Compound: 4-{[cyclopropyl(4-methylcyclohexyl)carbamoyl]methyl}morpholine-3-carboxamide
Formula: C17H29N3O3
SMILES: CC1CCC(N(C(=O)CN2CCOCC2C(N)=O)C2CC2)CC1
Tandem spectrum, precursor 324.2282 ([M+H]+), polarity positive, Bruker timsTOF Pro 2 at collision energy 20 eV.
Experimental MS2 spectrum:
Major, > 30 % | 279.2074 [C16H27N2O2+],324.2284 [C17H30N3O3+]
Moderate, 5–30 % | 143.0819 [C6H11N2O2+],98.0604 [C5H8NO+],154.1599 [C10H20N+]
Minor, ≤ 5 % | 86.0606 [C4H8NO+],115.0871 [C5H11N2O+],183.1137 [C9H15N2O2+]
